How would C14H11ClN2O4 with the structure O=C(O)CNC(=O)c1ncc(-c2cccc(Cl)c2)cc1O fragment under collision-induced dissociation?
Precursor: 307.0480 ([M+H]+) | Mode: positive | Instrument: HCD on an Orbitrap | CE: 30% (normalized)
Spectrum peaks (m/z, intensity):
307.049 2
261.043 23
250.027 100
222.032 62
204.022 3
176.027 6
169.053 3
149.016 3
76.039 2
